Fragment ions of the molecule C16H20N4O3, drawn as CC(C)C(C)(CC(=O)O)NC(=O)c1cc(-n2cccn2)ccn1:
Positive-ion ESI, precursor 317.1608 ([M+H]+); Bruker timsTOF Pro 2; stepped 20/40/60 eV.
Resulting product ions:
abundant	144.0561 189.0778
less abundant	76.0190 83.0863 111.0810 162.0667 172.0513 257.1404 317.1614
low abundance	69.0455 117.0452 171.0671
Collision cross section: 175.5
